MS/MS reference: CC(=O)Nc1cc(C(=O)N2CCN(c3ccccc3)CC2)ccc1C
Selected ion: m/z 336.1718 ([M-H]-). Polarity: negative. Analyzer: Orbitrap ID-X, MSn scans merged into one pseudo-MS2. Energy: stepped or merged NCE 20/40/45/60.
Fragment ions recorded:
mzs: [41.9983, 92.0506, 106.0661, 116.0506, 118.0661, 129.0586, 148.0766, 175.0874, 225.1032, 294.1609, 318.1609, 336.1717]
intensities: [3, 51, 6, 29, 92, 3, 18, 48, 25, 47, 5, 100]
